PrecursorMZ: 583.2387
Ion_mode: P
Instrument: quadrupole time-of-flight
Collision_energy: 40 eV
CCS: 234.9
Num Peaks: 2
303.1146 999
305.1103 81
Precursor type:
[2M+Na]+
What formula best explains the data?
C14H20N2O2S
Total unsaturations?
6
